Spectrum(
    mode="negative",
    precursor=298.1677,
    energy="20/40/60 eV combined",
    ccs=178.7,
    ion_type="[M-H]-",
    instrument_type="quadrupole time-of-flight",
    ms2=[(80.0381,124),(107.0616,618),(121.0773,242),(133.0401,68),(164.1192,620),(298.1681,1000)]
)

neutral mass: 299.1746
candidate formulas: C16H21N5O (+1.2 ppm), C14H26N3O2P (-4.3 ppm), C13H27F2NO2S (+6.4 ppm), C11H27FN3O3P (-8.1 ppm), C9H26N5O4P (+9.1 ppm); 16 CHNOPSFCl formulas within 10 ppm
formula: C16H21N5O
smiles: Cc1cc(NC(=O)N(C)CC2CCc3nccn3C2)ccn1
